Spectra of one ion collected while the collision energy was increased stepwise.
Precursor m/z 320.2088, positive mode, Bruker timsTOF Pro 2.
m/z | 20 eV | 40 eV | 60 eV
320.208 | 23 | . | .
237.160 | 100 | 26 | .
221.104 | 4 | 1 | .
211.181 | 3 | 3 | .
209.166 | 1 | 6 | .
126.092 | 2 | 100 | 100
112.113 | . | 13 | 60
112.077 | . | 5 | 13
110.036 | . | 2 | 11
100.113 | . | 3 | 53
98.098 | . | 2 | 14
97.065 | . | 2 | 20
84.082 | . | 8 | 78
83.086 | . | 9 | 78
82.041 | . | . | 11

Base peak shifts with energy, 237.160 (C13H21N2O2+) first, then 126.092 (C7H12NO+) at the top of the ramp.
1. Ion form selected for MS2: [M+H]+
2. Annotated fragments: 237.160 C13H21N2O2+; 126.092 C7H12NO+; 112.113 C7H14N+; 112.077 C6H10NO+; 110.036 C4H4N3O+; 100.113 C6H14N+; 98.098 C6H12N+; 97.065 C6H9O+
3. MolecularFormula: C16H25N5O2
4. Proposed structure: CC1CCN(C(=O)C2CCCN(C(=O)Nc3cn[nH]c3)C2)CC1
